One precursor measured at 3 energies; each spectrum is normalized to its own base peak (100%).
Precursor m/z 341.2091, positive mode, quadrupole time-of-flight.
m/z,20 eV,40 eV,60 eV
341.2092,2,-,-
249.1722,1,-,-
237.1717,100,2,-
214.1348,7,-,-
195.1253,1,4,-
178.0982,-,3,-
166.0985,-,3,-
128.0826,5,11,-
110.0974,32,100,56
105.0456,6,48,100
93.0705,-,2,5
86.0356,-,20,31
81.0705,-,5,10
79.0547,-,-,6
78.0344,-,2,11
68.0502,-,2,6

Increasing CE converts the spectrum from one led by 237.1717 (C12H21N4O+) to one led by 105.0456 (C6H5N2+).
What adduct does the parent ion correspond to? [M+H]+
Top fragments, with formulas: 237.1717 C12H21N4O+, 128.0826 C5H10N3O+, 110.0974 C7H12N+, 105.0456 C6H5N2+, 86.0356 C2H4N3O+, 81.0705 C6H9+, 78.0344 C5H4N+
Which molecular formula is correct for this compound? C18H24N6O
Resolved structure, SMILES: CC(C)n1c(C2C(C3CC3)CCN2Cc2cc(C#N)c[nH]2)n[nH]c1=O
